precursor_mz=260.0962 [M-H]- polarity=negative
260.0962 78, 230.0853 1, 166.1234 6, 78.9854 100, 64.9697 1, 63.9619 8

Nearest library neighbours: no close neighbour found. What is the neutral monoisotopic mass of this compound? 261.1035. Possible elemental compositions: C11H19NO4S (0.0 ppm), C14H16ClN3 (+0.8 ppm), C12H12FN5O (+3.4 ppm), C11H17ClFN3O (-3.6 ppm), C8H17F2NO6 (+4.1 ppm); 7 CHNOPSFCl formulas within 5 ppm. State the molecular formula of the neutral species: C11H19NO4S. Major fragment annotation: 166.1234 C10H16NO-; 78.9854 CH3O2S-; 63.9619 O2S-. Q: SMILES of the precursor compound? CS(=O)(=O)CC1(C(=O)NC2CCCC2)COC1. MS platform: Orbitrap ID-X. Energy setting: NCE 20.
